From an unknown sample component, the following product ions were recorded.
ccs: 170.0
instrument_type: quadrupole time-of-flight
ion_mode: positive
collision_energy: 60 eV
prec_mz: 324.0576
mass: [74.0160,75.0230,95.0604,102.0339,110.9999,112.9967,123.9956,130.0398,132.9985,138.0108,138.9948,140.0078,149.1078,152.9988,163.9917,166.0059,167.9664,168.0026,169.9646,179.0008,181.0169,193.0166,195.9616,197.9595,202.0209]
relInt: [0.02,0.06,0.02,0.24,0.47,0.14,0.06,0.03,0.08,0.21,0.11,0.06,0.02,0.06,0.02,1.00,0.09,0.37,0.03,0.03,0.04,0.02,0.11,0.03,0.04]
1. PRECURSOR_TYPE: [M+H]+
2. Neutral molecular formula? C14H14ClN3O2S
3. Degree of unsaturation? 9
4. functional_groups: amide, thioether, benzene ring, pyrimidine, aryl chloride
5. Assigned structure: C=CCn1c(SCC(=O)NC)nc2ccc(Cl)cc2c1=O
